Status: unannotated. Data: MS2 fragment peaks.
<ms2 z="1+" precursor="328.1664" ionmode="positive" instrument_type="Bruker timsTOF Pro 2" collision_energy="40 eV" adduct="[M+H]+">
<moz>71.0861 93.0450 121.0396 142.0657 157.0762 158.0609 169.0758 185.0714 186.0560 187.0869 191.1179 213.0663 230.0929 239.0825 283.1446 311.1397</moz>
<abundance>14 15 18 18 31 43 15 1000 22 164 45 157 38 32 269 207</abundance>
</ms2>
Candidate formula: C18H21N3O3. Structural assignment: CCC(CC)C(=O)Nc1ccc(Oc2cccc(C(N)=O)c2)nc1.
